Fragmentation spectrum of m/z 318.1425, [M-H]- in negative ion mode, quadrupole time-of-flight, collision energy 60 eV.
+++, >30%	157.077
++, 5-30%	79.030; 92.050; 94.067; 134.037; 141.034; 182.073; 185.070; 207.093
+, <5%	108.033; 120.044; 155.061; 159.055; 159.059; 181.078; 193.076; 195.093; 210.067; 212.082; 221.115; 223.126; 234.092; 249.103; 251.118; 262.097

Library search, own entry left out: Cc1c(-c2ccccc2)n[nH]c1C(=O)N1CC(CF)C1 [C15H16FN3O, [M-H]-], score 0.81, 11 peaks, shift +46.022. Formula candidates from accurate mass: C17H19F2N3O (+0.5 ppm), C9H23F2N5O3S (+2.5 ppm), C12H22FN5O2S (+6.1 ppm), C17H22FN3S (-6.5 ppm), C7H23ClFN9S (+8.8 ppm); 32 CHNOPSFCl formulas within 10 ppm. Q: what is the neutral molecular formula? C17H19F2N3O. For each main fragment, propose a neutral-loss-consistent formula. 185.070 C11H9N2O-; 182.073 C11H8N3-; 157.077 C10H9N2-; 134.037 C6H4N3O-; 120.044 C7H6NO-; 94.067 C6H8N-; 92.050 C6H6N-; 79.030 C4H3N2-. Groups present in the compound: amide; benzene ring; piperidine; pyrazole. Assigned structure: Cc1c(-c2ccccc2)n[nH]c1C(=O)N1CCC(F)(F)C(C)C1.
